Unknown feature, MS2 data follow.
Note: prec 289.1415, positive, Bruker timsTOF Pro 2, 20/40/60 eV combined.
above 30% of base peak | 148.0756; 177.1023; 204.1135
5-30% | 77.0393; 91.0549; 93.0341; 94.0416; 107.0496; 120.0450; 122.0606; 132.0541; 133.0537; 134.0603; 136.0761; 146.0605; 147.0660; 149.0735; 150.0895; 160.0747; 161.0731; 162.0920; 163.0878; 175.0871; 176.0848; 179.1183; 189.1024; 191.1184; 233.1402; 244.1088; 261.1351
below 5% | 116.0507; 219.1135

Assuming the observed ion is [M+H]+, M is 289.1415 - 1.0073 = 288.1342 Da.
Q: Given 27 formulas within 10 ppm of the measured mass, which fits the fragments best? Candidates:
C10H17FN6O3 -1.4 ppm, 87%
C13H16N6O2 +2.6 ppm, 96%
C8H17ClN10 +5.6 ppm, 84%
Looks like C13H16N6O2 is the answer: fragments fit, +2.6 ppm, RDBE 9.
Reading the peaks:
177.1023 C10H13N2O+, loss of C3H4N4O
148.0756 C9H10NO+, loss of C4H7N5O
136.0761 C8H10NO+, loss of C5H7N5O
122.0606 C7H8NO+, loss of C6H9N5O
120.0450 C7H6NO+, loss of C6H11N5O
Substructure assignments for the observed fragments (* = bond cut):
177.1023 *N1CCN(c2cccc(O)c2)CC1
Annotation: O=C(Cn1cnnn1)N1CCN(c2cccc(O)c2)CC1, C13H16N6O2
